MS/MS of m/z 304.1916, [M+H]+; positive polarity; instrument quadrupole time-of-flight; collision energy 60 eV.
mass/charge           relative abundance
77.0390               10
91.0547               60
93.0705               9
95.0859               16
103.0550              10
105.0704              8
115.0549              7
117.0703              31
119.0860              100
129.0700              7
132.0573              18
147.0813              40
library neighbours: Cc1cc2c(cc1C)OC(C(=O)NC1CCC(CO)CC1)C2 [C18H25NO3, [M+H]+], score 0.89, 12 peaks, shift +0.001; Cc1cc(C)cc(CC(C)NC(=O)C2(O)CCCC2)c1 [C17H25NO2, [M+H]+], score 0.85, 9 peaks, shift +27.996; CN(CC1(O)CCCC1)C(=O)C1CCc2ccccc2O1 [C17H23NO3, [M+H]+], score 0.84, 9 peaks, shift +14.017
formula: C18H25NO3
fragments: 147.0813 C10H11O+; 132.0573 C9H8O+; 119.0860 C9H11+; 117.0703 C9H9+; 91.0547 C7H7+
diagnostic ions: 91.0547 = benzyl/tropylium; 77.0390 = phenyl
smiles: C1(NC(=O)C2CCc3cc(C)ccc3O2)CCCC(CO)C1
